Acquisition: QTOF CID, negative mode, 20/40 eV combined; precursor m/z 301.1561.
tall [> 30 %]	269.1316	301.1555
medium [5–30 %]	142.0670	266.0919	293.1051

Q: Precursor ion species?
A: [M-H]-
Q: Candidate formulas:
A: C9H24ClFN6O2 (+0.2 ppm), C17H22N2O3 (+1.1 ppm), C11H23N6O2P (+4.5 ppm); 21 CHNOPSFCl formulas within 10 ppm
Q: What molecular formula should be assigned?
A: C17H22N2O3
Q: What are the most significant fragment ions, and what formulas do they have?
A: 269.1316 C16H17N2O2-; 142.0670 C10H8N-
Q: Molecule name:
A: N-(4-hydroxy-1-methoxy-2-methylbutan-2-yl)-2-methylquinoline-6-carboxamide
Q: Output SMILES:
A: COCC(C)(CCO)NC(=O)c1ccc2nc(C)ccc2c1
